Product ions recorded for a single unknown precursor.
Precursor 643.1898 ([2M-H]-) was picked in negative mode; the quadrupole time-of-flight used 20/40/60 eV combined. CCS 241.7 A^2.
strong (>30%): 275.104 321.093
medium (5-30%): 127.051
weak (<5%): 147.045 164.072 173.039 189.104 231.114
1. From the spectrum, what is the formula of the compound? C15H18N2O4S
2. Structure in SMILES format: CC(=O)N1CSCC1C(=O)NC(CC(=O)O)c1ccccc1
